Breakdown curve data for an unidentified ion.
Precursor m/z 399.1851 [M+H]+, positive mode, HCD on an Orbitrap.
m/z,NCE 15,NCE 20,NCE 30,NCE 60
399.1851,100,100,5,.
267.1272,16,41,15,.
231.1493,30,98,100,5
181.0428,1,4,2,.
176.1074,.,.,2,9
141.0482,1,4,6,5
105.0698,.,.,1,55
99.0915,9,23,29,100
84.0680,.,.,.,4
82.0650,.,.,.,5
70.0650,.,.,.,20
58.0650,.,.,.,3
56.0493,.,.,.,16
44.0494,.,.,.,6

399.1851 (C21H27N4O2S+) dominates at low energy and 99.0915 (C5H11N2+) at high energy.
{"fragments": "267.1272 C12H19N4OS+; 231.1493 C14H19N2O+; 105.0698 C8H9+; 99.0915 C5H11N2+; 70.0650 C4H8N+; 56.0493 C3H6N+", "formula": "C21H26N4O2S", "smiles": "Cc1ccc(CC(=O)N2CCN(CC(=O)Nc3nc4c(s3)CCC4)CC2)cc1"}
